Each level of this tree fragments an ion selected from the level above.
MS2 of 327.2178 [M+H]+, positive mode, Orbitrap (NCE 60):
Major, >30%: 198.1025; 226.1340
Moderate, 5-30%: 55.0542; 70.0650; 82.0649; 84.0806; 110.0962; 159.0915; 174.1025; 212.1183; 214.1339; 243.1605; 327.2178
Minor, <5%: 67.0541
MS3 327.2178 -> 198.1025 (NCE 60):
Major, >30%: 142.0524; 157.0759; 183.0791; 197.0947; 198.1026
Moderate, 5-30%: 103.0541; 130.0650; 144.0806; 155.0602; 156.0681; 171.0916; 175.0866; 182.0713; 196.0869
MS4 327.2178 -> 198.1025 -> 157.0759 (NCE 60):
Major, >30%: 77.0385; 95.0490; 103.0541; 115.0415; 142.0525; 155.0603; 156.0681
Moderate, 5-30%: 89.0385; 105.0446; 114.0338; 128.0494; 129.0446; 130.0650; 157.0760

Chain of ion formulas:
C19H27N4O+ -(C7H15NO)-> C12H12N3+ -(C2H3N)-> C10H9N2+
Formula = C19H26N4O
Smiles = Cc1cc(C)c2ccc(NC3CCN(C4CCOCC4)C3)nc2n1
